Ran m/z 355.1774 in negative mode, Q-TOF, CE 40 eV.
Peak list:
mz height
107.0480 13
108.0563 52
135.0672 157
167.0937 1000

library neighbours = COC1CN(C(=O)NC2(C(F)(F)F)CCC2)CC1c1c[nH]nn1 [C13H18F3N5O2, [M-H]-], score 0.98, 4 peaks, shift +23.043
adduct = [M-H]-
formula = C19H24N4O3
rdbe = 10
smiles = O(C)C1CN(C(=O)Cc2cccc(OCC=CC)c2)CC1c1c[nH]nn1
